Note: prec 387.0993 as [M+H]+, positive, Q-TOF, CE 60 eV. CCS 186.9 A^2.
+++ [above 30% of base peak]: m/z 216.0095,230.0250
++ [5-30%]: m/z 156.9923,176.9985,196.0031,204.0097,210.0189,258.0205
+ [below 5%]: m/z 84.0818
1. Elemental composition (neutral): C17H17F3N2O3S
2. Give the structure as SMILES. CC1(C(=O)O)CCN(C(=O)CCc2nc3cc(C(F)(F)F)ccc3s2)C1
